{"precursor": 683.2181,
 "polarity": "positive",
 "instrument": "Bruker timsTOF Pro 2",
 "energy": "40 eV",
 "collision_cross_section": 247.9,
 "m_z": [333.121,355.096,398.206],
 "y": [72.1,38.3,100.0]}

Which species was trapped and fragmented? [2M+Na]+
What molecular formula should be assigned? C18H19ClN2O2
RDBE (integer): 10
